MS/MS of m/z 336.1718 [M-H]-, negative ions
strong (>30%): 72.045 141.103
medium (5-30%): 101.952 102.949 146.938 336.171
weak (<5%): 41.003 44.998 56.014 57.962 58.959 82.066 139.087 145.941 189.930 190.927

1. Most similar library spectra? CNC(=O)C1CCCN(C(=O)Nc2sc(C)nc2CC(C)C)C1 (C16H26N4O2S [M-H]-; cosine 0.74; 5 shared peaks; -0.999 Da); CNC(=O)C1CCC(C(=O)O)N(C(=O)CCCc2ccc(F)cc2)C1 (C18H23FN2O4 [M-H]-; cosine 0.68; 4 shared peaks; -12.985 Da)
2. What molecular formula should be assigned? C17H24FN3O3
3. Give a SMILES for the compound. CCOc1ccc(CNC(=O)N2CCCC(C(=O)NC)C2)cc1F
4. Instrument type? Orbitrap ID-X, MSn scans merged into one pseudo-MS2
5. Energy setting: merged NCE 15/20/40/60
